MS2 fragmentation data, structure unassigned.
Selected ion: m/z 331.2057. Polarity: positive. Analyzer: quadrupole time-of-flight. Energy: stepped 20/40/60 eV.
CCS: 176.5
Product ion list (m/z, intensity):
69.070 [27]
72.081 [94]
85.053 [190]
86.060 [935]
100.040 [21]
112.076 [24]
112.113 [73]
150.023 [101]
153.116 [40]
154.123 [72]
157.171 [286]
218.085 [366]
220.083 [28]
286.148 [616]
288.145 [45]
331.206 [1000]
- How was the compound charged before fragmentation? [M+H]+
- Losses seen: C2H7N (dimethylamine or ethylamine) to 286.148
- Neutral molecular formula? C16H30N2O3S
- Notes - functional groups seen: amide, tertiary amine
- Resolved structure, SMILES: CN(C)CCN(C(=O)CS(=O)(=O)C1CCCC1)C1CCCC1
